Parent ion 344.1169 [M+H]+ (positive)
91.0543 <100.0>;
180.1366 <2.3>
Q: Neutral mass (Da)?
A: 343.1090
Q: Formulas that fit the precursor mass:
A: C8H18F5N5O2S (-1.5 ppm), C15H21NO6S (+1.9 ppm), C16H23ClNO3P (-2.3 ppm), C16H14FN5O3 (+4.5 ppm), C21H14FN3O (-7.2 ppm); 68 CHNOPSFCl formulas within 10 ppm
Q: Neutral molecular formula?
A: C15H21NO6S
Q: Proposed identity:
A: 1,3-diethyl 2-(N-methyl-4-methylbenzenesulfonamido)propanedioate
Q: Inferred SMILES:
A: CCOC(=O)C(C(=O)OCC)N(C)S(=O)(=O)c1ccc(C)cc1
Q: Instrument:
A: Bruker timsTOF Pro 2
Q: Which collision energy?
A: 60 eV
Q: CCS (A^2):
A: 183.7
